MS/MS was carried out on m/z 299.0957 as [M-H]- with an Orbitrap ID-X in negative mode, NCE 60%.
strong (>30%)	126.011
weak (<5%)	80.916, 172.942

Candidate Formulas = C17H17ClN2O (+0.1 ppm), C10H16F4N4S (-0.7 ppm), C15H13FN4O2 (+2.4 ppm); 18 CHNOPSFCl formulas within 5 ppm
Formula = C17H17ClN2O
Fragments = 126.011 C6H5ClN-
Smiles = c1cc(NC(=O)NC2CCCc3ccccc32)ccc1Cl
